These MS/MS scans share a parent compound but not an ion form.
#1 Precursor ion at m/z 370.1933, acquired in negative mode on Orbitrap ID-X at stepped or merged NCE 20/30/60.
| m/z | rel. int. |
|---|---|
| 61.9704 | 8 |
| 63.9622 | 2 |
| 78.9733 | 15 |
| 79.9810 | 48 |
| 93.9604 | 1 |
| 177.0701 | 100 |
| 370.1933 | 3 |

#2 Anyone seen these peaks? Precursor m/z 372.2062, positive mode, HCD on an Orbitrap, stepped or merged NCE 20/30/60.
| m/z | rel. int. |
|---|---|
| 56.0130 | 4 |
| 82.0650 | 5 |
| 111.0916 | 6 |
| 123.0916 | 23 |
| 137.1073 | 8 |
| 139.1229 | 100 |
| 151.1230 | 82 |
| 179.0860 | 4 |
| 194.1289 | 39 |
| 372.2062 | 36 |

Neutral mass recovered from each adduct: 371.2006 from 370.1933 as [M-H]-, 371.1989 from 372.2062 as [M+H]+.
Determine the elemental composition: C16H29N5O3S
Determine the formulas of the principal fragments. from the [M-H]- precursor, 177.0701 C6H13N2O2S-; 79.9810 H2NO2S-; 78.9733 HNO2S-; 61.9704 NOS-
Putative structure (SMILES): N(Cc1c(CC)nn(C)c1CC)C(=O)N1CCC(CS(N)(=O)=O)CC1
